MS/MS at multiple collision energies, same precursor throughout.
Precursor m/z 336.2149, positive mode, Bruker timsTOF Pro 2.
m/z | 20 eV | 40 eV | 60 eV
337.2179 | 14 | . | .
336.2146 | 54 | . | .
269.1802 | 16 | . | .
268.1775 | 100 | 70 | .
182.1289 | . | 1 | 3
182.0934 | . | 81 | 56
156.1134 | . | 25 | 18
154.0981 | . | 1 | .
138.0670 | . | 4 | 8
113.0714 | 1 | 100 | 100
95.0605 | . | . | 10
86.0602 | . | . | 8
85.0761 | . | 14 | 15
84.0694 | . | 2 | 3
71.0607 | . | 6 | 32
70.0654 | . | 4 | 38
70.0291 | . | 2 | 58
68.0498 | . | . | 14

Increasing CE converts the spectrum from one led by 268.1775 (C12H22N5O2+) to one led by 113.0714 (C5H9N2O+).
{"adduct": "[M+H]+", "formula": "C15H25N7O2", "smiles": "O=C(NCCn1ccnc1)N1CCN(C(=O)N2CCNCC2)CC1", "name": "N-[2-(1H-imidazol-1-yl)ethyl]-4-(piperazine-1-carbonyl)piperazine-1-carboxamide"}
